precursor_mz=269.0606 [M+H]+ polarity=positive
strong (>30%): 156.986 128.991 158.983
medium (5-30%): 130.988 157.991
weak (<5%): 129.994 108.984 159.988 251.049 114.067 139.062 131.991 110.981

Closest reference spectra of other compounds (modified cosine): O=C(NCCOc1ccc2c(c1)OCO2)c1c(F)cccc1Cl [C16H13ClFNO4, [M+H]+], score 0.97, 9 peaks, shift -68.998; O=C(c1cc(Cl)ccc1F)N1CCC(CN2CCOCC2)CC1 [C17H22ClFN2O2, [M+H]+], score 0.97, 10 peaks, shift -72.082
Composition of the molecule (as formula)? C11H10ClFN4O
Fragmentation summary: 156.986 C7H3ClFO+, 128.991 C6H3ClF+, 108.984 C6H2Cl+
Molecular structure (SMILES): Cc1nc(NC(=O)c2ccc(F)c(Cl)c2)n(C)n1
Instrument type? Bruker timsTOF Pro 2
Which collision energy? 40 eV
Collision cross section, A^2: 157.9
